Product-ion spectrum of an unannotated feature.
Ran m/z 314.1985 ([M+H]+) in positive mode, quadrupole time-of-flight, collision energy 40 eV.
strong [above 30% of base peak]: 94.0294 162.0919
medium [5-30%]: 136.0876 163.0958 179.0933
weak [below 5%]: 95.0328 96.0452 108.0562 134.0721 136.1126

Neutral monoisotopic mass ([M+H]+): 314.1985 - 1.0073 = 313.1912 Da
Mass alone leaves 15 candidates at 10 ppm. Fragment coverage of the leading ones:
C14H24FN5O2 -0.6 ppm, 95%
C9H25ClFN9 +2.2 ppm, 93%
C15H28N3O2P -2.2 ppm, 95%
C17H23N5O +3.1 ppm, 95%
C14H27N5OS -7.7 ppm, 95%
Equal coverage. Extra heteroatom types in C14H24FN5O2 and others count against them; C17H23N5O stands (+3.1 ppm, RDBE 9).
Assign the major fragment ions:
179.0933 C8H11N4O+, loss of C9H13N
162.0919 C10H12NO+, loss of C7H12N4
136.0876 C7H10N3+, loss of C10H14N2O
94.0294 C5H4NO+, loss of C12H20N4
Fragment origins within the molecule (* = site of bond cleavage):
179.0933 *C(=O)N1CCCCC1c1nc[nH]n1
162.0919 *C(=O)c1cccn1C1CCCC1
136.0876 *CCCCC(*)c1nc[nH]n1
94.0294 *C(=O)c1cccn1*
Record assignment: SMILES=O=C(c1cccn1C1CCCC1)N1CCCCC1c1nc[nH]n1; formula=C17H23N5O
